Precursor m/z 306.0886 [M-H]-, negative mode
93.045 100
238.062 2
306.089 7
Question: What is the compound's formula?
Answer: C17H13N3O3
Question: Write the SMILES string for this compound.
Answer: O=C(Nc1ccccc1C(=O)Nc1ccncc1)c1ccco1
Question: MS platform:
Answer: Orbitrap ID-X
Question: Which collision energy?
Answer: NCE 30%
